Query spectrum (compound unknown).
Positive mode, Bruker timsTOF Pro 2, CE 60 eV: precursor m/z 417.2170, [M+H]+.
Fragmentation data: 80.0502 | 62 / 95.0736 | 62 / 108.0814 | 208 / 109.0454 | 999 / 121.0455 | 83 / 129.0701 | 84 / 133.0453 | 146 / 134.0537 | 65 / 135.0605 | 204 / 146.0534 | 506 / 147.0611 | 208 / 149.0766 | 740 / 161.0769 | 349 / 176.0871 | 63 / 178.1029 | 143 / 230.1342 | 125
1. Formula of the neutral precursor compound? C21H28F4N2O2
2. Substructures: amide, tertiary amine, benzene ring, piperidine, trifluoromethyl, aryl fluoride
3. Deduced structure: CC(C)(C)OC1CC(N2CCC(c3ccc(F)cc3)C(NC(=O)C(F)(F)F)C2)C1
